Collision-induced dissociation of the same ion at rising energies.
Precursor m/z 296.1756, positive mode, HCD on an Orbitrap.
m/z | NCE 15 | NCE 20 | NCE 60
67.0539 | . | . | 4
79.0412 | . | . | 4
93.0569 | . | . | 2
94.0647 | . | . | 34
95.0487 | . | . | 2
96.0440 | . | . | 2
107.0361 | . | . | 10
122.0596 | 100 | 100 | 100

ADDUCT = [M+H]+
FORMULA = C18H21N3O
SMILES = CCc1[nH]ccc1C(=O)N1CCN(C2CC2)c2ccccc21
